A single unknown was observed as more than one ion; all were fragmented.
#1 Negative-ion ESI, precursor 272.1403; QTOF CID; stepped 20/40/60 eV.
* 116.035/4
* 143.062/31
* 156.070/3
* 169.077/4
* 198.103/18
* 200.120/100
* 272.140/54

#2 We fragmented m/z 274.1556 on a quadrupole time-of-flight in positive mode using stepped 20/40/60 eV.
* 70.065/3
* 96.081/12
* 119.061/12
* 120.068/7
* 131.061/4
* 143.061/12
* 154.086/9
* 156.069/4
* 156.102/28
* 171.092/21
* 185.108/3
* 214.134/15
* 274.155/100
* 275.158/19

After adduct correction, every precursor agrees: 273.1476 from 272.1403 as [M-H]-; 273.1483 from 274.1556 as [M+H]+.
formula	C15H19N3O2
fragments	from the [M+H]+ precursor, 214.134 C13H16N3+; 171.092 C11H11N2+; 156.102 C8H14NO2+; 143.061 C9H7N2+; 96.081 C6H10N+
smiles	O=C(O)CCN1CCC(c2c[nH]c3ncccc23)CC1
name	3-(4-{1H-pyrrolo[2,3-b]pyridin-3-yl}piperidin-1-yl)propanoic acid
